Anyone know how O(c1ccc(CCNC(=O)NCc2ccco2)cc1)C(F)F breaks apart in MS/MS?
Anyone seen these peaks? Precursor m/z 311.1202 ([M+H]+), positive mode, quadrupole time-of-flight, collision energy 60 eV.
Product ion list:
ProductMz|RA
81.034|1.000
121.065|0.135
103.055|0.088
77.039|0.049
91.055|0.039
128.062|0.024
Collision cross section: 162.0
